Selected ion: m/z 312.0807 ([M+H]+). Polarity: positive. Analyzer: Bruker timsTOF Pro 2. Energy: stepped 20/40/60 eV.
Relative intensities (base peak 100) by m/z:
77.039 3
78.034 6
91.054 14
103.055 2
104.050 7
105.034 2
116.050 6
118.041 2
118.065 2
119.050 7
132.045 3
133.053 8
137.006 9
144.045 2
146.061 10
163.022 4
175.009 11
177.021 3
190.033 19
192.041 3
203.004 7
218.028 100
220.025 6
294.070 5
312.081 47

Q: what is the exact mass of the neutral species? 311.0728. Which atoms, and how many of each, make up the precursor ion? C16H14N3O2S+. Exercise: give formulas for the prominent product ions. 294.070 C16H12N3OS+, 218.028 C11H8NO2S+, 203.004 C10H5NO2S+, 190.033 C10H8NOS+, 175.009 C9H5NOS+, 91.054 C7H7+, 78.034 C5H4N+, 77.039 C6H5+. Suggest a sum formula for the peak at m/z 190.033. C10H8NOS+. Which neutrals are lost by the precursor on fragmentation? H2O (water) to 294.070. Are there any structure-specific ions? 77.039 = phenyl. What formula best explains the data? C16H13N3O2S. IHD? 12. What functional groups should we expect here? amide, methoxy, benzene ring, pyridine, thiazole. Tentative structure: COc1ccccc1-c1nc(C(=O)Nc2ccccn2)cs1. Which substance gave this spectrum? 2-(2-methoxyphenyl)-N-(pyridin-2-yl)-1,3-thiazole-4-carboxamide.
